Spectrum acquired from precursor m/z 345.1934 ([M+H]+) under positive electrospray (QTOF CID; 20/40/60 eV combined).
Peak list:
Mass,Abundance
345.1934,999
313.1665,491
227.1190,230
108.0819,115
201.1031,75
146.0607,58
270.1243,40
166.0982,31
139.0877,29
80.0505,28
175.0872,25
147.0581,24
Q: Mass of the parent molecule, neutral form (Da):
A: 344.1848
Q: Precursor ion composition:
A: C18H25N4O3+
Q: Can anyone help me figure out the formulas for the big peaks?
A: 313.1665 C17H21N4O2+, 270.1243 C15H16N3O2+, 227.1190 C14H15N2O+, 201.1031 C12H13N2O+, 166.0982 C8H12N3O+, 146.0607 C9H8NO+, 108.0819 C7H10N+
Q: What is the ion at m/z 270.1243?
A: C15H16N3O2+
Q: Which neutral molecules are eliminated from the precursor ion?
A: CH4O (methanol) to 313.1665
Q: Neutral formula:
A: C18H24N4O3
Q: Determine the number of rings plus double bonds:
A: 9
Q: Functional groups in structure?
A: methoxy, tertiary amine, nitrile, urea, benzene ring, piperidine
Q: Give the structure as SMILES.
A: COCCN1C(=O)NC2CN(CCOc3ccccc3C#N)CCC21
